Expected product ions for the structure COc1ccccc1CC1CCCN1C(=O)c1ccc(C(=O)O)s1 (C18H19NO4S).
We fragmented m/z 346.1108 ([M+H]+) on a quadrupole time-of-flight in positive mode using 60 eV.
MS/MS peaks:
65.038:2[C5H5+] 82.995:20[C4H3S+] 91.054:79[C7H7+] 93.070:4[C7H9+] 110.990:76[C5H3OS+] 112.987:3 121.065:9[C8H9O+] 154.980:100[C6H3O3S+] 156.975:5
